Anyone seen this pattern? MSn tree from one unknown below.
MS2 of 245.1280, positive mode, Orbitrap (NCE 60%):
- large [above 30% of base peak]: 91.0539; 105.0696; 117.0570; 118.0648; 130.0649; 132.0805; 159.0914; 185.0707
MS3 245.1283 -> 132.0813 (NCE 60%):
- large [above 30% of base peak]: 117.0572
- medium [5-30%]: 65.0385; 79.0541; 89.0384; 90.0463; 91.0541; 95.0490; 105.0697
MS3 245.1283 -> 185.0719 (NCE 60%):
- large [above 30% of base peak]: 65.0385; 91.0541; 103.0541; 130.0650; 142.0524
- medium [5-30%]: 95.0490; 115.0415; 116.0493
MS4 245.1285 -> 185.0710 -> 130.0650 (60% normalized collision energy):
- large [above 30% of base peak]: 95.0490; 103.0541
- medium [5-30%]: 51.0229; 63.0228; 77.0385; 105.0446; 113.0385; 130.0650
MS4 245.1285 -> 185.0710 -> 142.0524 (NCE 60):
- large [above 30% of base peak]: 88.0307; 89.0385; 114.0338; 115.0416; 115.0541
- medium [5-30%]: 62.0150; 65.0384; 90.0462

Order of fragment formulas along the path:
C14H17N2O2+ -(C3H8O)-> C11H9N2O+ -(C2HNO)-> C9H8N+
C14H17N2O2+ -(C3H8O)-> C11H9N2O+ -(C2H3O)-> C9H6N2+
- Precursor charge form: [M+H]+
- What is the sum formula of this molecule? C14H16N2O2
- Molecular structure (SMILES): c1(C(C)C)c(C(=O)O)cnn1-c1ccc(C)cc1
